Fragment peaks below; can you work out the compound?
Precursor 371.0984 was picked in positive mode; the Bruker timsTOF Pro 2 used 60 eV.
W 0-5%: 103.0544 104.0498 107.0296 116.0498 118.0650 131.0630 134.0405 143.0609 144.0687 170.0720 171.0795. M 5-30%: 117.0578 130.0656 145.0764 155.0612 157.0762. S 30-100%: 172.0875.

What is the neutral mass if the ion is [M+H]+? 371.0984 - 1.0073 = 370.0911 Da.
Against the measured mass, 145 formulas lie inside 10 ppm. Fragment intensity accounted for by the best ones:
C13H10F4N8O -0.7 ppm, 100%
C11H15FN10S2 +1.3 ppm, 100%
C23H12F2N2O -1.7 ppm, 100%
C15H14ClF3N6 -2.5 ppm, 100%
C18H15FN4O2S +3.1 ppm, 100%
Coverage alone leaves C18H15FN4O2S and C13H10F4N8O tied. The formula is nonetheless C18H15FN4O2S (+3.1 ppm, RDBE 13).
Major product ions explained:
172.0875 C10H10N3+, loss of C8H6FNO2S
157.0762 C10H9N2+, loss of C8H7FN2O2S
145.0764 C9H9N2+, loss of C9H7FN2O2S
144.0687 C9H8N2+, loss of C9H8FN2O2S
104.0498 C7H6N+, loss of C11H10FN3O2S
Fragment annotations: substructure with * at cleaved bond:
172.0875 *NCc1ccccc1-n1ccnc1
157.0762 *Cc1ccccc1-n1ccnc1
145.0764 *c1ccccc1-n1ccnc1
144.0687 *c1ccccc1-n1ccnc1
The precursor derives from 1-(4-cyano-2-fluorophenyl)-N-{[2-(1H-imidazol-1-yl)phenyl]methyl}methanesulfonamide (C18H15FN4O2S), SMILES N#Cc1ccc(CS(=O)(=O)NCc2ccccc2-n2ccnc2)c(F)c1.
